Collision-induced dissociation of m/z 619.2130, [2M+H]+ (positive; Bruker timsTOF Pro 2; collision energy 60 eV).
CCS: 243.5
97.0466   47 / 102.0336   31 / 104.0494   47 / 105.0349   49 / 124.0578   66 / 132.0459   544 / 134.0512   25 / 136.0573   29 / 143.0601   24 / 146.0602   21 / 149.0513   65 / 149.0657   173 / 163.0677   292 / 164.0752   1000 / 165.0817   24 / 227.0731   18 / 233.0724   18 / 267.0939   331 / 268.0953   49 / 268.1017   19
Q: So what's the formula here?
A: C16H12FN5O
Q: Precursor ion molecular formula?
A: C32H25F2N10O2+
Q: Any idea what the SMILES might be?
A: c1cccc(C#N)c1OCc1nnnn1-c1cc(C)ccc1F
Q: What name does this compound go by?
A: 2-{[1-(2-fluoro-5-methylphenyl)-1H-1,2,3,4-tetrazol-5-yl]methoxy}benzonitrile
